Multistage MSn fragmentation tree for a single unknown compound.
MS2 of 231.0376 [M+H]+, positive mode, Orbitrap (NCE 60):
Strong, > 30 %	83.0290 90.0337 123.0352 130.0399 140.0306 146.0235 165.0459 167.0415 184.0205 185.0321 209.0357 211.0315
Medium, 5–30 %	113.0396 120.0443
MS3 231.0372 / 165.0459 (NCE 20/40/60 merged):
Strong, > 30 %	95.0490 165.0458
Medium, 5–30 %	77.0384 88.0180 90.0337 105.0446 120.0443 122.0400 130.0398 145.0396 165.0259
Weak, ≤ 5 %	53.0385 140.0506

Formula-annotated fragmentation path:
C9H6F3N2O2+, minus CF2O gives C8H6FN2O+
formula	C9H5F3N2O2
smiles	O=C(O)c1ccc2nc(C(F)(F)F)[nH]c2c1
